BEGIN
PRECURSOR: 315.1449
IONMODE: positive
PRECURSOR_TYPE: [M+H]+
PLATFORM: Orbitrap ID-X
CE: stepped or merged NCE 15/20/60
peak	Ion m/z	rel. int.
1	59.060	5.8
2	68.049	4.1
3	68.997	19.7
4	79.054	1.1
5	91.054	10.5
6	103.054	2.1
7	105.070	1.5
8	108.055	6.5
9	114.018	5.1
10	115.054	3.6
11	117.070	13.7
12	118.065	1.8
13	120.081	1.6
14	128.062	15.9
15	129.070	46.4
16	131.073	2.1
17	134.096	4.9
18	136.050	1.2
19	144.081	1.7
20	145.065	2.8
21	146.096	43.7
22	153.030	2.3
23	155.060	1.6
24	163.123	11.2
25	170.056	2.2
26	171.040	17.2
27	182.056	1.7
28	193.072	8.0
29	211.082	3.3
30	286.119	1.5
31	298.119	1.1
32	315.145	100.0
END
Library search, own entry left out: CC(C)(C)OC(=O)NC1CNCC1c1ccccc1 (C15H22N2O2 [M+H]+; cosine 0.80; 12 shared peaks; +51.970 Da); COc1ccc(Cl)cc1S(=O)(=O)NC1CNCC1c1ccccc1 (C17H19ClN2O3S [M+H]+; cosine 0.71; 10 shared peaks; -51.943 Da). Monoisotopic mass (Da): 314.1379. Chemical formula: C16H18N4O3. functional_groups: amide, primary amine, benzene ring, pyrrolidine, pyrimidine. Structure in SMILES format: Cn1c(=O)[nH]cc(C(=O)N2CC(N)C(c3ccccc3)C2)c1=O.
